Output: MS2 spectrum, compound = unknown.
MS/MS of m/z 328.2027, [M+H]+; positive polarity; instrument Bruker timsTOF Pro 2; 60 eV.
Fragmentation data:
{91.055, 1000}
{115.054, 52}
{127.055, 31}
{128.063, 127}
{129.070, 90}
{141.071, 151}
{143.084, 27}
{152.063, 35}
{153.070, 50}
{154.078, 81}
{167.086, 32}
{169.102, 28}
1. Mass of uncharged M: 327.1947
2. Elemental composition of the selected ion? C19H26N3O2+
3. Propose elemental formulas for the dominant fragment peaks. 154.078 C12H10+, 153.070 C12H9+, 152.063 C12H8+, 141.071 C11H9+, 129.070 C10H9+, 128.063 C10H8+, 115.054 C9H7+, 91.055 C7H7+
4. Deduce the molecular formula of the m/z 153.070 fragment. C12H9+
5. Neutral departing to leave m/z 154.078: C7H16N3O2
6. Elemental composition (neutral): C19H25N3O2
7. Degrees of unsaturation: 9
8. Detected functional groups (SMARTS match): amide, urea, benzene ring, pyrrolidine
9. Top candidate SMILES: CCN(C)C(=O)CNC(=O)N1C2C=C(c3ccccc3)CC1CC2
